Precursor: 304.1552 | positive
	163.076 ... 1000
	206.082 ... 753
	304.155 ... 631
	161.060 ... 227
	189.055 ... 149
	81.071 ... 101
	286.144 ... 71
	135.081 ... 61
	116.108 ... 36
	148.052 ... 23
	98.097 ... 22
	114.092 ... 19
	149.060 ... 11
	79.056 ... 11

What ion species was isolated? [M+H]+
What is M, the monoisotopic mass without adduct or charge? 303.1471
What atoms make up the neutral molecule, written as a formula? C17H21NO4
Can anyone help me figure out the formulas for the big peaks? 206.082 C11H12NO3+; 189.055 C11H9O3+; 163.076 C10H11O2+; 161.060 C10H9O2+; 81.071 C6H9+
Give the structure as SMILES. C1(O)CCC(NC(=O)Cc2coc3cc(OC)ccc23)CC1
MS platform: Bruker timsTOF Pro 2
Which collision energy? 20 eV
Collision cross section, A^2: 175.8
